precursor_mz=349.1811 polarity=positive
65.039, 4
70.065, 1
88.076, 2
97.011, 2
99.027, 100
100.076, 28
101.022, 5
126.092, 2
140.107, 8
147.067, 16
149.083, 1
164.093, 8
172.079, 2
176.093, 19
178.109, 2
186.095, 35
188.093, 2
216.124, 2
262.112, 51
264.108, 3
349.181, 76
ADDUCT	[M+H]+
CANDIDATE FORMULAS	C16H24N6OS (+1.7 ppm), C17H26F2O5 (-2.9 ppm), C21H21FN4 (-3.5 ppm), C11H24F4N6S (+5.4 ppm); 48 CHNOPSFCl formulas within 10 ppm
FORMULA	C16H24N6OS
PRECURSOR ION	C16H25N6OS+
FRAGMENTS	262.112 C12H16N5S+; 186.095 C9H16NOS+; 176.093 C8H10N5+; 100.076 C5H10NO+; 99.027 C5H7S+
NEUTRAL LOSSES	C4H9NO (morpholine) to 262.112
DIAGNOSTIC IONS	100.076 = methylene-morpholinium
SMILES	Cc1nc(NCC2(N3CCOCC3)CCSC2)c2cnn(C)c2n1
INSTRUMENT	Bruker timsTOF Pro 2
COLLISION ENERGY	stepped 20/40/60 eV
CCS	180.6
